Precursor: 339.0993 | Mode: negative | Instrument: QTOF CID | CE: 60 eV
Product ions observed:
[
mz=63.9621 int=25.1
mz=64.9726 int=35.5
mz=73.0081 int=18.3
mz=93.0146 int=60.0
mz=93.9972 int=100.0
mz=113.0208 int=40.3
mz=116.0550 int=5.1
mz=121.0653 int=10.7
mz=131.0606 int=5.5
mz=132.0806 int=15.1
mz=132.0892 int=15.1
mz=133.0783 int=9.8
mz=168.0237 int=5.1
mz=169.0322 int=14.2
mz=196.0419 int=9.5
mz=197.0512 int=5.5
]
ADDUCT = [M-H]-
CANDIDATE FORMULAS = C16H18F2N2O2S (+2.6 ppm), C13H16F4N2O4 (+5.8 ppm), C10H19Cl2FN8 (-8.2 ppm), C21H18F2S (-9.3 ppm), C13H20Cl2F2N4 (+9.6 ppm); 87 CHNOPSFCl formulas within 10 ppm
FORMULA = C16H18F2N2O2S
PRECURSOR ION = C16H17F2N2O2S-
SMILES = CNS(=O)(=O)c1cccc(C(C)NCc2ccc(F)c(F)c2)c1
NAME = 3-(1-{[(3,4-difluorophenyl)methyl]amino}ethyl)-N-methylbenzene-1-sulfonamide
